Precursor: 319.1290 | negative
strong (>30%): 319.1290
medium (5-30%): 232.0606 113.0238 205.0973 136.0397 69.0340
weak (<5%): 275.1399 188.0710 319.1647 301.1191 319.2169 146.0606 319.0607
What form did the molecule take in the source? [M-H]-. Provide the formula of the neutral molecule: C16H20N2O5. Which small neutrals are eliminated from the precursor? C4H9NO (morpholine) to 232.0606. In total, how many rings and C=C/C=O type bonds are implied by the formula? 8. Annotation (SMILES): O=C(O)CCCC(=O)Nc1ccccc1C(=O)N1CCOCC1. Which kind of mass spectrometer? Orbitrap ID-X. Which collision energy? NCE 20.
